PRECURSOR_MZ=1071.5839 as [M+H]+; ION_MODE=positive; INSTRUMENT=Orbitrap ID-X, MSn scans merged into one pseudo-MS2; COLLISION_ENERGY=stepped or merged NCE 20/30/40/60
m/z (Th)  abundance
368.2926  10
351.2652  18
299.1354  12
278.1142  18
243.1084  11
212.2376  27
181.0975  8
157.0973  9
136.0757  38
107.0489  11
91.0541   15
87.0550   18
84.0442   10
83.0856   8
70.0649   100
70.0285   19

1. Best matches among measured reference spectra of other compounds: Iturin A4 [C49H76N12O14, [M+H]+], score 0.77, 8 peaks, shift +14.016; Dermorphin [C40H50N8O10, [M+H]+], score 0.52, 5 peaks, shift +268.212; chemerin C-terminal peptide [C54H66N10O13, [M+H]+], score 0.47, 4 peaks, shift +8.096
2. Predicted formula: C50H78N12O14
3. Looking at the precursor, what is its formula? C50H79N12O14+
4. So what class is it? Hybrid peptides
5. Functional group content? amide; lactam; phenol; alcohol; benzene ring; pyrrolidine; long alkyl chain
6. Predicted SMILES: CC(C)CCCCCCCCCCC1CC(=O)NC(CC(N)=O)C(=O)NC(Cc2ccc(O)cc2)C(=O)NC(CC(N)=O)C(=O)NC(CCC(N)=O)C(=O)N2CCCC2C(=O)NC(CC(N)=O)C(=O)NC(CO)C(=O)N1
7. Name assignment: Iturin A6
8. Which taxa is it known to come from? Bacillus amyloliquefaciens
